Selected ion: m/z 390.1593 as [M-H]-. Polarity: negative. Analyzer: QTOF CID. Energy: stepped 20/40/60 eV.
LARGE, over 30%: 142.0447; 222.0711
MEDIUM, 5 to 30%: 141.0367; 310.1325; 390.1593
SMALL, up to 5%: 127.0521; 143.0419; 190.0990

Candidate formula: C18H25N5O3S
Which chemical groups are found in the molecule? imide; urea; thioether; furan
Molecular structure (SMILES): N1C(=O)N(CCCSc2nnc(C(C)C)n2Cc2ccco2)C(=O)C1(C)C
